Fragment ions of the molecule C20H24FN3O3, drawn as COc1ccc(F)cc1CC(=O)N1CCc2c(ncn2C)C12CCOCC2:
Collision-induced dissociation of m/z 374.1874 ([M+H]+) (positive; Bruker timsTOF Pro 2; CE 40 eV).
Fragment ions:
139.0562:0.224 C8H8FO+
146.0858:0.128
147.0923:0.138
149.1076:0.152 C9H13N2+
161.1082:1.000
173.1083:0.388
178.1348:0.181
204.1145:0.187
344.1783:0.799 C19H23FN3O2+
356.1788:0.128 C20H23FN3O2+
374.1889:0.112 C20H25FN3O3+
